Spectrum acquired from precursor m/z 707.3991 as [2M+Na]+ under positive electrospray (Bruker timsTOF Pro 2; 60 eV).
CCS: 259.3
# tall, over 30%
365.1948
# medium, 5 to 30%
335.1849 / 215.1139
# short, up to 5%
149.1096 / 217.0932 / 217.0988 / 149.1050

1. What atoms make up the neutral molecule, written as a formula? C19H26N4O2
2. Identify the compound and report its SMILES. O=C(c1c(C)ccn1C)N(CC)C1CN(C(=O)c2c(C)ccn2C)C1
